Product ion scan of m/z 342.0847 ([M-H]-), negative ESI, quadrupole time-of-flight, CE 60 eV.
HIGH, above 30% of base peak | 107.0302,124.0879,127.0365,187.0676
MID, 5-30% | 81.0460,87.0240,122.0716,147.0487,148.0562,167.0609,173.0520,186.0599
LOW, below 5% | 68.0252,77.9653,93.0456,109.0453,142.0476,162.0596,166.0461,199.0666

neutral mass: 343.0915
fragments: 127.0365 C7H5F2-, 124.0879 C6H10N3-, 122.0716 C6H8N3-, 107.0302 C7H4F-, 81.0460 C4H5N2-
formula: C13H15F2N5O2S
rdbe: 8
name: 2,5-difluoro-4-methyl-N-[(3R,4S)-4-(1H-1,2,3-triazol-1-yl)pyrrolidin-3-yl]benzene-1-sulfonamide
smiles: Cc1cc(F)c(S(=O)(=O)NC2CNCC2n2ccnn2)cc1F
